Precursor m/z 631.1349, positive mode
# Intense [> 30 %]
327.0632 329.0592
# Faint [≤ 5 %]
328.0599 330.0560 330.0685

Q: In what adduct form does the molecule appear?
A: [2M+Na]+
Q: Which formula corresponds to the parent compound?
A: C14H13ClN4O2
Q: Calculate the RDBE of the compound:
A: 10
Q: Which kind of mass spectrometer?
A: Bruker timsTOF Pro 2
Q: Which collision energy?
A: stepped 20/40/60 eV
Q: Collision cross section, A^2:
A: 223.3
